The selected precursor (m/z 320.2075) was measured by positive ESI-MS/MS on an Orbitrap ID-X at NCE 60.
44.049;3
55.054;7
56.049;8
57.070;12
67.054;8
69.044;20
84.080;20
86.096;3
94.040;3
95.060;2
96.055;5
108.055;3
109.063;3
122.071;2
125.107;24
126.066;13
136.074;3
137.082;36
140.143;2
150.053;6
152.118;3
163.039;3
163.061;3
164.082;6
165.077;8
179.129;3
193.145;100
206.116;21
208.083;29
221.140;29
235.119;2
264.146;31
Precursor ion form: [M+H]+
Possible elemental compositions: C11H26ClN9 (+0.8 ppm), C16H25N5O2 (-1.9 ppm), C11H25F4N5O (+2.2 ppm), C15H29NO6 (+2.3 ppm); 5 CHNOPSFCl formulas within 5 ppm
Composition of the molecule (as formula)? C16H25N5O2
Can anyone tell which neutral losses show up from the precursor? C4H8 (butene) to 264.146
Moieties: imidazole, pyrimidine
In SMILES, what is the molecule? CC(C)CN1CCn2c1nc1c2c(=O)n(CC(C)C)c(=O)n1C
